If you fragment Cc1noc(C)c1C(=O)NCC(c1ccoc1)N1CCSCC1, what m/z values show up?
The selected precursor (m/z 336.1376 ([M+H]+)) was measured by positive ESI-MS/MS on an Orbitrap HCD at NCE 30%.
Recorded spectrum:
124.0388:100 233.0921:32 104.0524:7 82.0283:2 110.0596:2
